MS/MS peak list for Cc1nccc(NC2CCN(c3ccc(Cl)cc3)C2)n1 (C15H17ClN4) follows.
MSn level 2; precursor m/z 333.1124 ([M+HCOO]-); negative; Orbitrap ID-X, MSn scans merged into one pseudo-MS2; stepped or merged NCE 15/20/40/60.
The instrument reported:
40.019 3 C2H2N-
44.998 51
67.030 7
107.061 6 C6H7N2-
108.057 100 C5H6N3-
126.012 11 C6H5ClN-
132.057 3 C7H6N3-
140.027 2 C7H7ClN-
146.072 3 C8H8N3-
148.088 14 C8H10N3-
150.012 5 C8H5ClN-
259.075 3 C13H12ClN4-
287.107 70 C15H16ClN4-
